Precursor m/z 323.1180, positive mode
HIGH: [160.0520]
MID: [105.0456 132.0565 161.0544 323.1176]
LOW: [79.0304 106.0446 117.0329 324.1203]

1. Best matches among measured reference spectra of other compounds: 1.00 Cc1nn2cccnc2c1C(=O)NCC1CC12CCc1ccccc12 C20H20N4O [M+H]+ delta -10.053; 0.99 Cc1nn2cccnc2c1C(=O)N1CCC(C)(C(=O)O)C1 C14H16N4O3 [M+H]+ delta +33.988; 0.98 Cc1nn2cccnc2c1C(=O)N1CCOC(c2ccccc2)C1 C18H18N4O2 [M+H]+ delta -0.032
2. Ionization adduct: [M+H]+
3. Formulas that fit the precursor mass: C9H21F2N2O6P (+0.6 ppm), C9H13F3N8O2 (-2.0 ppm), C14H18N4O3S (+2.4 ppm), C16H19ClN2O3 (+7.2 ppm), C8H18ClF3N6O2 (-7.6 ppm); 62 CHNOPSFCl formulas within 10 ppm
4. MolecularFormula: C14H18N4O3S
5. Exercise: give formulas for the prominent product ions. 160.0520 C8H6N3O+; 132.0565 C7H6N3+
6. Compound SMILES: Cc1nn2cccnc2c1C(=O)NCC1(S(C)(=O)=O)CCC1
7. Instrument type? Bruker timsTOF Pro 2
8. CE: 20/40/60 eV combined
9. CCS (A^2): 169.6
